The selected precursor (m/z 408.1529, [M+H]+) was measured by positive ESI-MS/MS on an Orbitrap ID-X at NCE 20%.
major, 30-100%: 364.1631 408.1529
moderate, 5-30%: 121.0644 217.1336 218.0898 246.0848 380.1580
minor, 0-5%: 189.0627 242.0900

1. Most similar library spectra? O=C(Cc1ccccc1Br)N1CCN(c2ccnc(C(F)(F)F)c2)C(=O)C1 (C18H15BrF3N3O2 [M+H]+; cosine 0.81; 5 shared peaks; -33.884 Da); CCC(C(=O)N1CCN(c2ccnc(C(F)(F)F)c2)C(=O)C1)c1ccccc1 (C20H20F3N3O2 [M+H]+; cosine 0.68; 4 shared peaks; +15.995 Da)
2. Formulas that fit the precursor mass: C20H20F3N3O3 (-0.1 ppm), C17H25Cl2F2N5 (+0.3 ppm), C15H26FN5O3S2 (-1.2 ppm), C14H26Cl2F3N5O (-2.5 ppm); 75 CHNOPSFCl formulas within 5 ppm
3. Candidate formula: C20H20F3N3O3
4. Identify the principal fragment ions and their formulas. 380.1580 C19H21F3N3O2+, 364.1631 C19H21F3N3O+, 246.0848 C10H11F3N3O+, 218.0898 C9H11F3N3+, 217.1336 C13H17N2O+, 121.0644 C8H9O+
5. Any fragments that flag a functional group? 121.0644 = methoxybenzyl
6. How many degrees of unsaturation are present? 11
7. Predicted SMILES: COc1ccc(CCC(=O)N2CCN(c3ccnc(C(F)(F)F)c3)C(=O)C2)cc1
